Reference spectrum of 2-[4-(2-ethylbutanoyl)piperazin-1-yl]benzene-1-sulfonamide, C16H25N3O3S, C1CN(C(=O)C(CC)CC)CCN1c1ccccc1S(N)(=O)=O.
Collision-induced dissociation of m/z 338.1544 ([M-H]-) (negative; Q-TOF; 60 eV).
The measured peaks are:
- 77.039: 4%
- 77.964: 7%
- 78.973: 8%
- 79.981: 2%
- 92.050: 100%
- 93.046: 3%
- 114.092: 9%
- 116.050: 4%
- 117.045: 13%
- 133.077: 7%
- 134.007: 4%
- 156.013: 25%
- 181.007: 2%
- 197.039: 2%
Collision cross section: 192.6
